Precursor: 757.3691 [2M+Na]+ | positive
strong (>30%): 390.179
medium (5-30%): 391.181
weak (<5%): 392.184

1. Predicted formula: C21H25N3O3
2. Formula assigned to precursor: C42H50N6NaO6+
3. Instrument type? Bruker timsTOF Pro 2
4. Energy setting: 40 eV
5. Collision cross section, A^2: 287.2
